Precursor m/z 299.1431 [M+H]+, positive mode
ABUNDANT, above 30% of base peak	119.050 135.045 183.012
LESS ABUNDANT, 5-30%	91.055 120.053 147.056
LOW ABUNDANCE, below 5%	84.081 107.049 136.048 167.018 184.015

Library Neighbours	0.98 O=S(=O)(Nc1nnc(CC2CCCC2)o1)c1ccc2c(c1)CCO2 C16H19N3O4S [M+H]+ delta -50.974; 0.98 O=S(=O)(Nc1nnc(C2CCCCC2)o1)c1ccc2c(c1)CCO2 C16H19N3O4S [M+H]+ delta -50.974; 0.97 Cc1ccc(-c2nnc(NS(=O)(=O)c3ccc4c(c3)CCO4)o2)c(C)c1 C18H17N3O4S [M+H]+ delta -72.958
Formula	C14H22N2O3S
Name	N-(2-amino-2-ethylbutyl)-2,3-dihydro-1-benzofuran-5-sulfonamide
Smiles	CCC(N)(CC)CNS(=O)(=O)c1ccc2c(c1)CCO2
Instrument	Bruker timsTOF Pro 2
Collision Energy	40 eV
Ccs	171.9
